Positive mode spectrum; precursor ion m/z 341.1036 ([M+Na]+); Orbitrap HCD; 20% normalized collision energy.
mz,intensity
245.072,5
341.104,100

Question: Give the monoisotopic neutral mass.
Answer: 318.1150
Question: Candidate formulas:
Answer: C15H18N4O2S (-2.1 ppm), C9H17F3N4O5 (-2.3 ppm), C12H24F2O3S2 (+2.8 ppm); 27 CHNOPSFCl formulas within 5 ppm
Question: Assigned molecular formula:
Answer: C15H18N4O2S
Question: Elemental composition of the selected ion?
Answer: C15H18N4NaO2S+
Question: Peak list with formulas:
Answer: 245.072 C11H14N2NaOS+
Question: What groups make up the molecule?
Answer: amide, piperidine, thiazole
Question: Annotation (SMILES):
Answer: Cc1nc(C)c(C(=O)N2CCCC(Oc3cccnn3)C2)s1
